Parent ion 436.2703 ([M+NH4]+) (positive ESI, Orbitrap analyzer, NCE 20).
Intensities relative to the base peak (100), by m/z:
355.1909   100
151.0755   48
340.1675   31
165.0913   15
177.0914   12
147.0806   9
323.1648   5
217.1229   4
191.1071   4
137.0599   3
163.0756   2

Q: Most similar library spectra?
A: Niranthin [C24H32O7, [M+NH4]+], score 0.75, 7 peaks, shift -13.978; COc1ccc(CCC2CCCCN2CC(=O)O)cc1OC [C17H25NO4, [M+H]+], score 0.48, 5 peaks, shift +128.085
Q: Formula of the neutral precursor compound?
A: C24H34O6
Q: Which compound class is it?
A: Dibenzylbutane lignans
Q: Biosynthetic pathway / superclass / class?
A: Shikimates and Phenylpropanoids / Lignans
Q: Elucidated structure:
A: COCC(Cc1ccc(OC)c(OC)c1)C(COC)Cc1ccc(OC)c(OC)c1
Q: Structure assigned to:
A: Phyllanthin
Q: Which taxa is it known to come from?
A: Phyllanthus niruri, Phyllanthus amarus, Phyllanthus urinaria, Phyllanthus debilis
